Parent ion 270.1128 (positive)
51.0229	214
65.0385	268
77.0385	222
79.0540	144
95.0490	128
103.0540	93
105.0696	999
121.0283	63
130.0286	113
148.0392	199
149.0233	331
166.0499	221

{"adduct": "[M+H]+", "formula": "C16H15NO3", "fragments": "166.0499 C8H8NO3+, 149.0233 C8H5O3+, 148.0392 C8H6NO2+, 130.0286 C8H4NO+, 105.0696 C8H9+, 95.0490 C6H7O+, 79.0540 C6H7+, 77.0385 C6H5+", "diagnostic_ions": "77.0385 = phenyl", "smiles": "CC(NC(=O)c1ccccc1C(=O)O)c1ccccc1", "instrument": "Orbitrap ID-X, MSn scans merged into one pseudo-MS2", "collision_energy": "NCE 15/20/40/60 merged"}
